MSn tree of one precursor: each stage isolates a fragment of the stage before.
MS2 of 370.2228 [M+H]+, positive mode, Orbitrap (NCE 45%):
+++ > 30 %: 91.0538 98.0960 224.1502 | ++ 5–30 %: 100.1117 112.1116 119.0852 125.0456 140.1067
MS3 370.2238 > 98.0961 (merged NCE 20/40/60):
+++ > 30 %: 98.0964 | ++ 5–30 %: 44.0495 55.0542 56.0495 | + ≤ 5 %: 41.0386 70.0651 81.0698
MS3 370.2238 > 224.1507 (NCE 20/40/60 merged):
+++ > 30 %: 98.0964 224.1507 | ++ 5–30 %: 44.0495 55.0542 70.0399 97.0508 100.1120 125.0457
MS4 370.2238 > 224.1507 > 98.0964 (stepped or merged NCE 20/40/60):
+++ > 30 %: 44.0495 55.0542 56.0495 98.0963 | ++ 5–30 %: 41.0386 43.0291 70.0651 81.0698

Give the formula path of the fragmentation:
C20H28N5O2+ -(C14H16N4O2)-> C6H12N+
C20H28N5O2+ -(C10H10O)-> C10H18N5O+ -(C4H6N4O)-> C6H12N+
Formula: C20H27N5O2
Smiles: CCC(C(=O)Nc1ncn(CC(=O)N2CCCCCC2)n1)c1ccccc1
